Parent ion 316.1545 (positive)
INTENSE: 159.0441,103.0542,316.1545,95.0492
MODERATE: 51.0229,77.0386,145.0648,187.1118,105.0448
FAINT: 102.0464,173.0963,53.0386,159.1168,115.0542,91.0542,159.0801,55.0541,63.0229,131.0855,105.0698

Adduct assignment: [M+H]+. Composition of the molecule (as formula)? C18H21NO4. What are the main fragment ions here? 159.0441 C10H7O2+, 103.0542 C8H7+, 95.0492 C6H7O+, 77.0386 C6H5+, 51.0229 C4H3+. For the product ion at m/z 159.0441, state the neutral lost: C8H15NO2. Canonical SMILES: Cc1cccc2oc(C(=O)N3CC(C)(C)OC4COCC43)cc12. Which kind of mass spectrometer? Orbitrap ID-X, MSn scans merged into one pseudo-MS2. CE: stepped or merged NCE 20/40/45/60.
